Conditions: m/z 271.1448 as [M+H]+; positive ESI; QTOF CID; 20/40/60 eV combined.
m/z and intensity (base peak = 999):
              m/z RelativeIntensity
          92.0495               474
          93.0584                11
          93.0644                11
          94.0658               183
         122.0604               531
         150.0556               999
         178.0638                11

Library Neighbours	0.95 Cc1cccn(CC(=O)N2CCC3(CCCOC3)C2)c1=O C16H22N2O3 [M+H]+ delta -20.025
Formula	C16H18N2O2
Precursor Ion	C16H19N2O2+
Fragments	150.0556 C8H8NO2+; 122.0604 C7H8NO+; 94.0658 C6H8N+; 92.0495 C6H6N+
Groups	amide; benzene ring; pyridine
Smiles	CCN(C(=O)Cn1cccc(C)c1=O)c1ccccc1
